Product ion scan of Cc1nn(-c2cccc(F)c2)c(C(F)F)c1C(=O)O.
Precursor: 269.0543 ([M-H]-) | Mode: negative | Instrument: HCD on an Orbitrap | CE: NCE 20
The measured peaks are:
{"data": [[164.0312, 12], [185.0516, 2], [205.0576, 66], [225.0637, 100], [269.0539, 5]]}
